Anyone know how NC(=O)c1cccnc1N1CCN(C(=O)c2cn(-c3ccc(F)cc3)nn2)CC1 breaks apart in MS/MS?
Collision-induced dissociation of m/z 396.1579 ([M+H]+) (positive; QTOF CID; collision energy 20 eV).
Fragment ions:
m/z=396.159 h=100.0 label=C19H19FN7O2+
m/z=379.132 h=43.1 label=C19H16FN6O2+
m/z=368.153 h=6.4
m/z=361.122 h=17.3 label=C19H14FN6O+
m/z=351.128 h=33.1
m/z=323.131 h=4.7
m/z=257.104 h=8.4
m/z=233.084 h=5.3 label=C11H10FN4O+
m/z=216.078 h=7.3 label=C11H10N3O2+
m/z=207.125 h=7.1
m/z=205.110 h=10.1
m/z=190.098 h=10.8
m/z=190.062 h=10.0 label=C9H8N3O2+
m/z=189.114 h=24.1
m/z=188.083 h=33.4
m/z=173.072 h=10.9
m/z=164.052 h=33.2
m/z=162.072 h=8.5
m/z=162.036 h=8.7
m/z=159.056 h=5.2
Collision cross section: 199.8
